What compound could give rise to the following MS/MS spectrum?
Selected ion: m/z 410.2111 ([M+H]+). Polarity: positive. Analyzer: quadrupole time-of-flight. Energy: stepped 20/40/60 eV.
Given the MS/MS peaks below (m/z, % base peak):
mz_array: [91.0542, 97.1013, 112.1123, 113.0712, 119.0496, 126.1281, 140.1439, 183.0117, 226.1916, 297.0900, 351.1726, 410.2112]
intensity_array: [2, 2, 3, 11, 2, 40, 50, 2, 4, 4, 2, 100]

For [M+H]+ the neutral molecule weighs 410.2111 - 1.0073 = 409.2038.
Accurate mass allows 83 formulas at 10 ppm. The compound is C20H31N3O4S (+0.7 ppm, 7 rings plus double bonds).
Identify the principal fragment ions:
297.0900 C13H17N2O4S+, loss of C7H15N
226.1916 C12H24N3O+, loss of C8H8O3S
140.1439 C9H18N+, loss of C11H14N2O4S
126.1281 C8H16N+, loss of C12H16N2O4S
113.0712 C5H9N2O+, loss of C15H23NO3S
So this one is 2-{N-[2-(3,3-dimethylpiperidin-1-yl)ethyl]-2,3-dihydro-1-benzofuran-7-sulfonamido}-N-methylacetamide, C20H31N3O4S, with SMILES CNC(=O)CN(CCN1CCCC(C)(C)C1)S(=O)(=O)c1cccc2c1OCC2.
